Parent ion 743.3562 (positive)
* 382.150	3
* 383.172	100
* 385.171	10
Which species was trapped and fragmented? [2M+Na]+. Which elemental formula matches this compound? C15H28N4O4S. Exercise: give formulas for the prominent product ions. 383.172 C15H28N4NaO4S+. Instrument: Bruker timsTOF Pro 2. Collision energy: stepped 20/40/60 eV. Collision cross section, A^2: 263.4.
